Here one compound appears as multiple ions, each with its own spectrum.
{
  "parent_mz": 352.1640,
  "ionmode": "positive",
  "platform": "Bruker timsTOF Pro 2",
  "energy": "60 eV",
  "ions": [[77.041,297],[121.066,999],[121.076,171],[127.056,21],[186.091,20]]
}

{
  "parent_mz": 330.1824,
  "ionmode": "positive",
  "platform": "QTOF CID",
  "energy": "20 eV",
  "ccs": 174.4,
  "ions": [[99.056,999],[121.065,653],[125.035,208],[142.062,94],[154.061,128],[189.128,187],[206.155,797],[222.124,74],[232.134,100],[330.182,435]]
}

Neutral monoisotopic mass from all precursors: 329.1748 from 352.1640 as [M+Na]+; 329.1751 from 330.1824 as [M+H]+.
Question: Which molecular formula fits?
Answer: C18H23N3O3
Question: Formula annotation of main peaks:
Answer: from the [M+H]+ precursor, 206.155 C13H20NO+, 189.128 C13H17O+, 125.035 C5H5N2O2+, 121.065 C8H9O+, 99.056 C4H7N2O+
Question: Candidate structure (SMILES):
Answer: COc1ccc(C2CCCCCN2C(=O)Nc2cc(C)on2)cc1
